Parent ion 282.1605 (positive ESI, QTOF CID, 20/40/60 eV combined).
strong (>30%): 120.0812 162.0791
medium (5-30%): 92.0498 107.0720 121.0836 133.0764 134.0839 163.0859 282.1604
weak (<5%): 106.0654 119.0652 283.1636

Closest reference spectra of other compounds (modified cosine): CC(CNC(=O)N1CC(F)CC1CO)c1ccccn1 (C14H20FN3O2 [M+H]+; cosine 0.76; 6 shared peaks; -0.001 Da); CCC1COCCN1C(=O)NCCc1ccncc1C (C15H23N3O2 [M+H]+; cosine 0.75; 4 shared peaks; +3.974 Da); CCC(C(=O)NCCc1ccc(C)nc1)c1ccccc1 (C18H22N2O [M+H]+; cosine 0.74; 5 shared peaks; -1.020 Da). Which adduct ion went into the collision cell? [M+H]+. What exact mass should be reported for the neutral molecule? 281.1528. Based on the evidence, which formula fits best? C17H19N3O. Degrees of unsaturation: 10. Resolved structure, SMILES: Cc1ccnc(C(C)Nc2ccc3c(c2)CCC(=O)N3)c1.
